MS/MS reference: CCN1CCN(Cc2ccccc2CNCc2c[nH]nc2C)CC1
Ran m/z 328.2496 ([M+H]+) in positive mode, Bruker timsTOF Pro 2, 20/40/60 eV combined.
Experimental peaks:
Tall (over 30%): 95.061 [C5H7N2+]	105.070 [C8H9+]	120.081 [C8H10N+]	217.171 [C14H21N2+]	234.197 [C14H24N3+]	328.250 [C19H30N5+].
